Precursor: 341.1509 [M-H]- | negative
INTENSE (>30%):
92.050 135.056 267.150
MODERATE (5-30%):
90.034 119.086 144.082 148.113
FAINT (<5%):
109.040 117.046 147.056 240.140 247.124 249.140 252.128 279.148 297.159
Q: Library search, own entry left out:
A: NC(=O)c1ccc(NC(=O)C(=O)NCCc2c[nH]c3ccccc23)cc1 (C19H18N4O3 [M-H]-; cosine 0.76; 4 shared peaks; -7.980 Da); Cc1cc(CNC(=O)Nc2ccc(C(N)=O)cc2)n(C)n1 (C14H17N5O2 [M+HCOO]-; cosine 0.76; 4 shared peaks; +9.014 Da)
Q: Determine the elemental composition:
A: C19H22N2O4
Q: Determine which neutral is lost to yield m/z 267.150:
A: C2H2O3
Q: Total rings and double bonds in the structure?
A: 10
Q: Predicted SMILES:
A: Cc1cc(C)c(C(CO)NC(=O)c2ccc(C(=O)O)c(C)n2)c(C)c1
Q: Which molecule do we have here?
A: 6-{[2-hydroxy-1-(2,4,6-trimethylphenyl)ethyl]carbamoyl}-2-methylpyridine-3-carboxylic acid
Q: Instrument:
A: Bruker timsTOF Pro 2
Q: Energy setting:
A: 40 eV
Q: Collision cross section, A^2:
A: 208.1
